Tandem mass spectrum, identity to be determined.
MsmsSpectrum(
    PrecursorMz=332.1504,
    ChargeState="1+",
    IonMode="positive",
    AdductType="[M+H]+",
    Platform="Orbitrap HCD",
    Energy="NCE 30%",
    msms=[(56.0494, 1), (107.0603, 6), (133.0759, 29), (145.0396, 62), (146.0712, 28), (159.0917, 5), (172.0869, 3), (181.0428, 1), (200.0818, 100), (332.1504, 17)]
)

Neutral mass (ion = [M+H]+): 332.1504 - 1.0073 = 331.1431 Da.
Note: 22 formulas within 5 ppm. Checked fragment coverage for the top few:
C19H17N5O -0.6 ppm, 100%
C11H19ClFN9 -1.4 ppm, 98%
C16H18FN5O2 -4.0 ppm, 100%
Tied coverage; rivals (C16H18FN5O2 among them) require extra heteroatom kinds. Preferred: C19H17N5O, -0.6 ppm, RDBE 14.
Fragment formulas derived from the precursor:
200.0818 C11H10N3O+, loss of C8H8N2
172.0869 C10H10N3+, loss of C9H8N2O
159.0917 C10H11N2+, loss of C9H7N3O
146.0712 C8H8N3+, loss of C11H10N2O
145.0396 C8H5N2O+, loss of C11H13N3
133.0759 C8H9N2+, loss of C11H9N3O
These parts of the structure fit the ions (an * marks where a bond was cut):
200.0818 *C1CN(c2cc(=O)n3ccccc3n2)C1
172.0869 *c1nc2ccccc2n1C1CN(*)C1
145.0396 *c1cc(=O)n2ccccc2n1
133.0759 *n1c(C)nc2ccccc21
ID: Cc1nc2ccccc2n1C1CN(c2cc(=O)n3ccccc3n2)C1  FORMULA: C19H17N5O
